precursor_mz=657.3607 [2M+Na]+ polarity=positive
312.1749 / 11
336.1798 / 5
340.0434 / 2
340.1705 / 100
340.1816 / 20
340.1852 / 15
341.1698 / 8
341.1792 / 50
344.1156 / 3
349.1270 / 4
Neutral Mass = 317.1852
Formula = C16H23N5O2
Instrument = Bruker timsTOF Pro 2
Collision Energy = 40 eV
Ccs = 256.0
